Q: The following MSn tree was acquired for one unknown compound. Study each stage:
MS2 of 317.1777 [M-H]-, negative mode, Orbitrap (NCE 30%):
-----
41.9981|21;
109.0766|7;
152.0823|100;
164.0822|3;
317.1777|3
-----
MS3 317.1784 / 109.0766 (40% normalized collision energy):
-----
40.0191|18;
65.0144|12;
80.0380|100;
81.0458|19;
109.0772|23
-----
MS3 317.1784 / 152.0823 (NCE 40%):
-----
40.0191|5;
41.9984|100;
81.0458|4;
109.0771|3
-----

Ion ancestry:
C17H22FN4O-, minus C11H13FN2O gives C6H9N2-
C17H22FN4O-, minus C10H12FN gives C7H10N3O-
{"formula": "C17H23FN4O", "smiles": "CN(C)C(CNC(=O)c1cc(CCC)[nH]n1)c1cccc(F)c1", "name": "N-[2-(dimethylamino)-2-(3-fluorophenyl)ethyl]-3-propyl-1H-pyrazole-5-carboxamide"}
